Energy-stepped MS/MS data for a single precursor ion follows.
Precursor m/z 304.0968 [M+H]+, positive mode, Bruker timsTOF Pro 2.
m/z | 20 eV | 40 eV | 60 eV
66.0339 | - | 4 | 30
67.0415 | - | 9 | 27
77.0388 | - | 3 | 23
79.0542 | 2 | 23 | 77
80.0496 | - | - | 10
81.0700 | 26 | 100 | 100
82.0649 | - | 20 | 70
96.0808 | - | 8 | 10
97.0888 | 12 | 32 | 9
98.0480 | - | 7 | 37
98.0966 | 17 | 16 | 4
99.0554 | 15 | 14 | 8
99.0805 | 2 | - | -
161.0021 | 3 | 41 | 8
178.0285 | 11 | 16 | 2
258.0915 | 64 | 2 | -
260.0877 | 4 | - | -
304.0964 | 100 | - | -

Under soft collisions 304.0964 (C11H18N3O5S+) leads; under hard collisions 81.0700 (C6H9+) leads.
Question: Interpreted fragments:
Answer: 258.0915 C10H16N3O3S+; 178.0285 C4H8N3O3S+; 161.0021 C4H5N2O3S+; 99.0554 C4H7N2O+; 98.0966 C6H12N+; 98.0480 C4H6N2O+; 97.0888 C6H11N+; 82.0649 C5H8N+
Question: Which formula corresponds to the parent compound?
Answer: C11H17N3O5S
Question: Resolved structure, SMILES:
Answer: Cc1onc(N)c1S(=O)(=O)N1C(C(=O)O)CCC1(C)C
Question: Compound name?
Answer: 1-[(3-amino-5-methyl-1,2-oxazol-4-yl)sulfonyl]-5,5-dimethylpyrrolidine-2-carboxylic acid
